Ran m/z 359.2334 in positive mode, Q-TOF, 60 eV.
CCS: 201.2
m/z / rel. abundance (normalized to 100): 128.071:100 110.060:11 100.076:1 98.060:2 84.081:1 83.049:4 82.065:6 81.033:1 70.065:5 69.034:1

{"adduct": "[M+H]+", "formula": "C21H30N2O3", "fragments": "128.071 C6H10NO2+, 110.060 C6H8NO+, 83.049 C5H7O+, 82.065 C5H8N+, 70.065 C4H8N+", "groups": "carboxylic acid; amide; tertiary amine; benzene ring; piperidine; pyrrolidine", "smiles": "Cc1ccc(CCC2CCN(C(=O)CN3CCC(C(=O)O)C3)CC2)cc1"}
